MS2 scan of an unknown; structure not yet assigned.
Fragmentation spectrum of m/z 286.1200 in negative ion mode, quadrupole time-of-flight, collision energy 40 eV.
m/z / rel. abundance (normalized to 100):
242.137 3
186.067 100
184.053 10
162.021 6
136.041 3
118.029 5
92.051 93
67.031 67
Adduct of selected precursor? [M-H]-. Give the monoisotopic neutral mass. 287.1270. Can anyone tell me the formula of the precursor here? C15H16N3O3-. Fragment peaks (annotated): 186.067 C10H8N3O-, 184.053 C10H6N3O-, 162.021 C8H4NO3-, 92.051 C6H6N-, 67.031 C3H3N2-. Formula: C15H17N3O3. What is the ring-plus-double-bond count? 9. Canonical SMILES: c1nn(C(C)(C)C)cc1C(=O)Nc1ccc(C(=O)O)cc1. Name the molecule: 4-(1-tert-butyl-1H-pyrazole-4-amido)benzoic acid.
